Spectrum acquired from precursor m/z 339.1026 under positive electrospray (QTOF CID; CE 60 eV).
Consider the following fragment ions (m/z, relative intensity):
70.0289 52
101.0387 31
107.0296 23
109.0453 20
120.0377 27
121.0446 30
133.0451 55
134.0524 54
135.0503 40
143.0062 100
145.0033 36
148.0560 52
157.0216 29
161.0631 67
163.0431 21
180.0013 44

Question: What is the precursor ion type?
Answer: [M+H]+
Question: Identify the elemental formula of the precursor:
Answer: C15H17ClFN4O2+
Question: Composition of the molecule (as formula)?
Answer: C15H16ClFN4O2
Question: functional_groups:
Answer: amide, benzene ring, morpholine, aryl fluoride, aryl chloride
Question: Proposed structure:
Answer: c1(F)ccc(C2CN(C(=O)c3cnnn3CC)CCO2)c(Cl)c1
